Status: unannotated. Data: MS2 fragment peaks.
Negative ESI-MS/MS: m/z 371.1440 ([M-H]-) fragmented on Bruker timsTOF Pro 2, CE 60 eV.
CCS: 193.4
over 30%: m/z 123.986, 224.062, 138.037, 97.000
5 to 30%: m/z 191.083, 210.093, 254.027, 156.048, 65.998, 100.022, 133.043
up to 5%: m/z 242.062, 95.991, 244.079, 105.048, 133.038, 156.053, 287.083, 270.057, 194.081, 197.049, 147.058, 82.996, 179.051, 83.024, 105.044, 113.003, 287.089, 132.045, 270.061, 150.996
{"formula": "C20H24N2O3S", "smiles": "CC(C)c1ccc(C(=O)Nc2sccc2C(=O)N2CCC(O)CC2)cc1"}
